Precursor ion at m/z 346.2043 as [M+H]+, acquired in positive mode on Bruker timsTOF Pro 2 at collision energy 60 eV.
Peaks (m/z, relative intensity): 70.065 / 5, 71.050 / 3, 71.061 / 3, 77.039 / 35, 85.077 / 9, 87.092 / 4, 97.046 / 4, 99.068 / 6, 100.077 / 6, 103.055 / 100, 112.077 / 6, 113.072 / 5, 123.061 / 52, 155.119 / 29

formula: C18H24FN5O
smiles: N1(C(C)c2ccccc2F)CCN(C(=O)CCCn2cncn2)CC1
